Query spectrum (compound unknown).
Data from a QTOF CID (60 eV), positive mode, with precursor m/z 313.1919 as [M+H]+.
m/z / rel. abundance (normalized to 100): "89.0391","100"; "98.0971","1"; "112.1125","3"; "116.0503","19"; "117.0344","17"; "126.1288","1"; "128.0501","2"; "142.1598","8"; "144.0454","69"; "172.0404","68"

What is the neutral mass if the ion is [M+H]+? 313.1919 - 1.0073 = 312.1846 Da.
Within 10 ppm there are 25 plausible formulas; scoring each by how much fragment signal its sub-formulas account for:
C12H24N8S +0.5 ppm, 46%
C19H24N2O2 +2.7 ppm, 100%
C14H25ClN6 +5.4 ppm, 39%
C12H21FN8O +7.6 ppm, 52%
C14H22F2N6 -8.9 ppm, 46%
m/z 172.0404 fits C19H24N2O2 (as C10H6NO2+) and rules out C12H21FN8O.
Most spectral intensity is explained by C19H24N2O2; it sits at +2.7 ppm with RDBE 9.
Product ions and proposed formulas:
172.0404 C10H6NO2+, loss of C9H19N
144.0454 C9H6NO+, loss of C10H19NO
142.1598 C9H20N+, loss of C10H5NO2
116.0503 C8H6N+, loss of C11H19NO2
112.1125 C7H14N+, loss of C12H11NO2
Pretty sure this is C1CC(CC)(CC)CCN1C(=O)c1c[nH]c(=O)c2ccccc12 - formula checks out as C19H24N2O2.
